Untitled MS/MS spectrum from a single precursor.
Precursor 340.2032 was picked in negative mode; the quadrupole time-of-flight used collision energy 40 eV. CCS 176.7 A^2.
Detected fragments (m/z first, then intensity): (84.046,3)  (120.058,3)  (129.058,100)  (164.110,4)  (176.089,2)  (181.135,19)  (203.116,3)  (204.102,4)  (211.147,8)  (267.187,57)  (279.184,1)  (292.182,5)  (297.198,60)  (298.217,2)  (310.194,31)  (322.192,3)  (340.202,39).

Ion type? [M-H]-
Determine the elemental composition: C20H27N3O2
Q: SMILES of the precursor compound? NC(=O)C1CCOC1CC1CCN(Cc2cccc3[nH]ccc23)CC1
Best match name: (2R,3R)-2-({1-[(1H-indol-4-yl)methyl]piperidin-4-yl}methyl)oxolane-3-carboxamide
